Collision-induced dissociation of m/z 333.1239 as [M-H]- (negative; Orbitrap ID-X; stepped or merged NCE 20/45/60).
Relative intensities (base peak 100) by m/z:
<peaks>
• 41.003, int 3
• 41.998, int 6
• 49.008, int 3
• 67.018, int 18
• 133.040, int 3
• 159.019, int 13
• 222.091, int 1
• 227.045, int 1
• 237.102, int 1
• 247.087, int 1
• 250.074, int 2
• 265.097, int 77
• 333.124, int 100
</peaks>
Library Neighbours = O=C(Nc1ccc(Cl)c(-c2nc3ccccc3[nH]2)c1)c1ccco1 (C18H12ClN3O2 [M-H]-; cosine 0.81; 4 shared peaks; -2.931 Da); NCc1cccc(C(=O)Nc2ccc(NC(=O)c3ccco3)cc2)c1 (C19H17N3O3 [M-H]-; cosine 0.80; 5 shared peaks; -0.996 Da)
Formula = C20H18N2O3
Fragments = 265.097 C16H13N2O2-, 159.019 C8H3N2O2-, 67.018 C4H3O-, 41.998 CNO-
Diagnostic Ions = 41.998 = cyanate
Smiles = O=C(Nc1cccc(NC(=O)c2ccc(CC)cc2)c1)c1ccco1
Name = N-{3-[(4-ethylbenzoyl)amino]phenyl}-2-furamide
